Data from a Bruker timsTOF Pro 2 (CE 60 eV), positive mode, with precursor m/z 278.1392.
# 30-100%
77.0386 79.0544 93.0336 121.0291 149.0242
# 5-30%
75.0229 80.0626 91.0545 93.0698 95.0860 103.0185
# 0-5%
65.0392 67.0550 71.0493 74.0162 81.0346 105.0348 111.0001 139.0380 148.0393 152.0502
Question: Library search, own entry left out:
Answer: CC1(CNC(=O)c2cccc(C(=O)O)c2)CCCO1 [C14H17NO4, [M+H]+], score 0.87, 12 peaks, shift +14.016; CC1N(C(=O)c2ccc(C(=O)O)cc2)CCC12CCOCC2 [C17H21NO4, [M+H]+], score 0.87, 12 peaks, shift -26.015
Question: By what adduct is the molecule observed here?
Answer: [M+H]+
Question: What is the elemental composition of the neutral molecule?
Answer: C15H19NO4
Question: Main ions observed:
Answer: 149.0242 C8H5O3+, 121.0291 C7H5O2+, 103.0185 C7H3O+, 95.0860 C7H11+, 93.0336 C6H5O+, 79.0544 C6H7+, 77.0386 C6H5+, 75.0229 C6H3+
Question: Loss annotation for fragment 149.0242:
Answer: C7H15NO
Question: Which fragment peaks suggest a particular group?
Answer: 77.0386 = phenyl
Question: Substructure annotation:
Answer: carboxylic acid; amide; benzene ring
Question: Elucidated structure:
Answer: CCC1CC(NC(=O)c2ccc(C(=O)O)cc2)CCO1
